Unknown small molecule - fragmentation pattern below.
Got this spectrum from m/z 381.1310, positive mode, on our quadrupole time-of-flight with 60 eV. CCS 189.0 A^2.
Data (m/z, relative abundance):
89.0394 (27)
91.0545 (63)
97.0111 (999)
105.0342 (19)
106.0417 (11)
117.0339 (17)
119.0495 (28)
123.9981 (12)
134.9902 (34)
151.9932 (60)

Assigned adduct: [M+H]+. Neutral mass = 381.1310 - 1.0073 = 380.1237 Da.
Filtering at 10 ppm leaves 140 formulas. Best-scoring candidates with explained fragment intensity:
C20H19F3O4 +0.5 ppm, 100%
C18H21F5OS +1.0 ppm, 100%
C18H24N2O3S2 +2.3 ppm, 100%
C23H21FO2S -2.4 ppm, 100%
C17H20F4O5 -2.5 ppm, 100%
The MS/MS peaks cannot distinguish C18H24N2O3S2 from C20H19F3O4. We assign C18H24N2O3S2 (+2.3 ppm error, RDBE 8).
Going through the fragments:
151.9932 C7H4O2S+, loss of C11H21N2OS
134.9902 C7H3OS+, loss of C11H22N2O2S
97.0111 C5H5S+, loss of C13H20N2O3S
91.0545 C7H7+, loss of C11H18N2O3S2
Likely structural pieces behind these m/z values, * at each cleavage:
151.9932 *c1ccc(C)c(S(*)(=O)=O)c1
97.0111 *Cc1cccs1
91.0545 *c1ccc(C)c(*)c1
Formula C18H24N2O3S2 - structure CCN(CC)S(=O)(=O)c1cc(C(=O)N(C)Cc2cccs2)ccc1C.
